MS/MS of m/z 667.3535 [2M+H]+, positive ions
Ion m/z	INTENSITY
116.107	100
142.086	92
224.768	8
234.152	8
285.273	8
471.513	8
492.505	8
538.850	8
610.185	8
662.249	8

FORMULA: C14H27N3O4S
FRAGMENTS: 142.086 C7H12NO2+; 116.107 C6H14NO+
SMILES: CCC1COCCN1C(=O)NCC1CCN(S(C)(=O)=O)CC1
INSTRUMENT: Bruker timsTOF Pro 2
COLLISION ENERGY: 60 eV
CCS: 244.0
